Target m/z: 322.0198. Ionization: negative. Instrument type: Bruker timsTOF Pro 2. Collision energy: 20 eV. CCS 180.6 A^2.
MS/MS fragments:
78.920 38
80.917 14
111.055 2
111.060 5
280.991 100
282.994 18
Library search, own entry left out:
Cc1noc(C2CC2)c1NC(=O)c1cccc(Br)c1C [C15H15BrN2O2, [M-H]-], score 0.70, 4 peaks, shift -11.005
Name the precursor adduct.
[M-H]-
Determine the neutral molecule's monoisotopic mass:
323.0269
Give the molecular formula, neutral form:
C13H14BrN3O2
Is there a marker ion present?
78.920 = bromide
What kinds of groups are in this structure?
urea, benzene ring, aryl bromide
Translate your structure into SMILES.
Cc1noc(C)c1NC(=O)NCc1ccc(Br)cc1
Compound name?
1-[(4-bromophenyl)methyl]-3-(3,5-dimethyl-1,2-oxazol-4-yl)urea
